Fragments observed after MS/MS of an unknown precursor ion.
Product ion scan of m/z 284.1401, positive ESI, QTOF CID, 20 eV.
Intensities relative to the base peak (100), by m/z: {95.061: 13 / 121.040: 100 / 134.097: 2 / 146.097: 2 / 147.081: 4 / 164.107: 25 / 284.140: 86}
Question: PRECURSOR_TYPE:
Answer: [M+H]+
Question: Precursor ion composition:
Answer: C16H18N3O2+
Question: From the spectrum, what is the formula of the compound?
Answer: C16H17N3O2
Question: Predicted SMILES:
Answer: O=C(Nc1cccnc1)NC1CCOC1c1ccccc1
Question: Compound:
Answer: 3-(2-phenyloxolan-3-yl)-1-(pyridin-3-yl)urea
